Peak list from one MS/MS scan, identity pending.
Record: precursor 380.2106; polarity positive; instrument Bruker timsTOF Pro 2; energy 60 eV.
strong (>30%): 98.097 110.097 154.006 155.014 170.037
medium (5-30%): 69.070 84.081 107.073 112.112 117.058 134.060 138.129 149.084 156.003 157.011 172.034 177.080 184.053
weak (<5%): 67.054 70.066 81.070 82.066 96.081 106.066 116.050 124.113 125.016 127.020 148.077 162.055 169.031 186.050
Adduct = [M+H]+
Neutral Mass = 379.2027
Fragments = 170.037 C8H9ClNO+; 154.006 C7H5ClNO+; 110.097 C7H12N+; 98.097 C6H12N+; 84.081 C5H10N+
Formula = C20H30ClN3O2
Rdbe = 7
Smiles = c1cc(OC)c(NC(=O)C(C)N2CCC(N3CCCCC3)CC2)cc1Cl
Name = 2-{[1,4'-bipiperidin]-1'-yl}-N-(5-chloro-2-methoxyphenyl)propanamide
